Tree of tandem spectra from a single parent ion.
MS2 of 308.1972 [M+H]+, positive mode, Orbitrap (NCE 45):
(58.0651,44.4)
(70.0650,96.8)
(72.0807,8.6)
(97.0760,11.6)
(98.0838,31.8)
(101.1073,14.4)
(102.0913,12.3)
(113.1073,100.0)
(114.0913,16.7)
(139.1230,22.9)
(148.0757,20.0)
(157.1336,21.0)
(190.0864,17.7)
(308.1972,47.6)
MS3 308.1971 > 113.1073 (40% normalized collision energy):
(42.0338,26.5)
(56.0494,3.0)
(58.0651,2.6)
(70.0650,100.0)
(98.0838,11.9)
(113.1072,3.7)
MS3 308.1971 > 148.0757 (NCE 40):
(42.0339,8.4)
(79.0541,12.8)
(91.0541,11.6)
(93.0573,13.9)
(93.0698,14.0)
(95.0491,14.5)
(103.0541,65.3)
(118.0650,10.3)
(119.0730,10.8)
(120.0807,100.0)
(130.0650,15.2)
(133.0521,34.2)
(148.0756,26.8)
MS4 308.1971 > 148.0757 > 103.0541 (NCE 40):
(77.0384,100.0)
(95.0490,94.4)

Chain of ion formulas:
C16H26N3O3+ -(C10H13NO3)-> C6H13N2+
C16H26N3O3+ -(C7H16N2O2)-> C9H10NO+ -(CH3NO)-> C8H7+
{"formula": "C16H25N3O3", "smiles": "C1CN(C)CCN1CC(O)COc1ccc(NC(C)=O)cc1", "name": "N-{4-[2-hydroxy-3-(4-methylpiperazin-1-yl)propoxy]phenyl}acetamide"}
